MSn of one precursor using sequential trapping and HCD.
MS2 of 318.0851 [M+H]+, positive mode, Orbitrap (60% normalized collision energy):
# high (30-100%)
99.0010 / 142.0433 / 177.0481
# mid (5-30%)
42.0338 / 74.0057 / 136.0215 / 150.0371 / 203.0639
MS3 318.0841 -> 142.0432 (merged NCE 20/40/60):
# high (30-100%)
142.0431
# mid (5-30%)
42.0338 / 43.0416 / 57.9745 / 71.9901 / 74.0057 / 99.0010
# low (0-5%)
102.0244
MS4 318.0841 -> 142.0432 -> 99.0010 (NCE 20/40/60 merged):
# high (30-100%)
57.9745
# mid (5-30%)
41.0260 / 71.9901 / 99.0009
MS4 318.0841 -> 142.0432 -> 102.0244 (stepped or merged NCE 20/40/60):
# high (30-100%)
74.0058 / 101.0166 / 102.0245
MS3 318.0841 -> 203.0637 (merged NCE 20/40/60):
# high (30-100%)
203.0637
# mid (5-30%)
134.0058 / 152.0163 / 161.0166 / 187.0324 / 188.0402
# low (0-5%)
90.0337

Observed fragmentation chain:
C14H16N5S2+ -(C9H8N2S)-> C5H8N3S+ -(C2H5N)-> C3H3N2S+
C14H16N5S2+ -(C9H8N2S)-> C5H8N3S+ -(C2H2N)-> C3H6N2S+
C14H16N5S2+ -(C3H5N3S)-> C11H11N2S+
Which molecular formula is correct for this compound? C14H15N5S2
Which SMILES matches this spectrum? Cc1nnc(N2CCN(c3nsc4ccccc34)CC2)s1
